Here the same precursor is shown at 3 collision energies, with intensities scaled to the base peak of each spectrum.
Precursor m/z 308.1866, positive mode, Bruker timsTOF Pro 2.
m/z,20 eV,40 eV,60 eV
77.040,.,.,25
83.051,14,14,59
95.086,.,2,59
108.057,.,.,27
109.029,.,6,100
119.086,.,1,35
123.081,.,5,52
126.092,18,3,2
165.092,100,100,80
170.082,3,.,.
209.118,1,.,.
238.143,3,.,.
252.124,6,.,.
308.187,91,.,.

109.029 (C6H5O2+) becomes the base peak at high energy, while 165.092 (C10H13O2+) holds that role at low energy.
Adduct	[M+H]+
Fragments	165.092 C10H13O2+; 126.092 C7H12NO+; 123.081 C8H11O+; 119.086 C9H11+; 109.029 C6H5O2+; 108.057 C7H8O+; 95.086 C7H11+; 83.051 C5H7O+
Formula	C17H25NO4
Smiles	CC(C)(C)c1cc(C(=O)N2CCOC3(CCOC3)C2)c(C)o1
